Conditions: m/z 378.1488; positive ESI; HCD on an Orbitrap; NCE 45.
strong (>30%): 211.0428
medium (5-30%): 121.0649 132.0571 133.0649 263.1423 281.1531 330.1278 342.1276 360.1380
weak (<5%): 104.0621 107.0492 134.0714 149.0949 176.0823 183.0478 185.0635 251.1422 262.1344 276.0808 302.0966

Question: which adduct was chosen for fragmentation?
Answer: [M+H]+
Question: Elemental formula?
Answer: C18H23N3O4S
Question: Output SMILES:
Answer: [nH]1nc(NC(=O)c2cc(S(C)(=O)=O)ccc2CC)cc1C1CCOCC1
